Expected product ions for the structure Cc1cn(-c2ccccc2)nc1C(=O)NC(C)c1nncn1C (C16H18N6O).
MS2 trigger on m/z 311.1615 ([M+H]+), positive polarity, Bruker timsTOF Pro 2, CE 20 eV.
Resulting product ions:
mz,intensity
84.0561,103
110.0716,213
185.0713,999
228.1132,253
311.1620,564
CCS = 181.7
